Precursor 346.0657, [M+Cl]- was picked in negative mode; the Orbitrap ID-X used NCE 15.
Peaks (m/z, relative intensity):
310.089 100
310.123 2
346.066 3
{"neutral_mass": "311.0969", "candidate_formulas": "C13H17F4NOS (-1.3 ppm), C15H15F2NO4 (-2.0 ppm), C11H22NO5PS (+2.1 ppm), C10H13N7O5 (-4.9 ppm), C10H18F5NO2S (-5.0 ppm); 24 CHNOPSFCl formulas within 5 ppm", "formula": "C15H15F2NO4", "fragments": "310.089 C15H14F2NO4-", "smiles": "O=C(O)c1cccc(C(=O)NCC23OCCCC2C3(F)F)c1"}
